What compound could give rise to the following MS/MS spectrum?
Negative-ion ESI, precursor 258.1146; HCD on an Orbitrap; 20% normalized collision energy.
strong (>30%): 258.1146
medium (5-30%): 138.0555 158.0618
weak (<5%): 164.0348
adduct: [M-H]-
formula: C12H18FNO4
smiles: CC(C)(C)OC(=O)N1C2CC(F)C(C2)C1C(=O)O
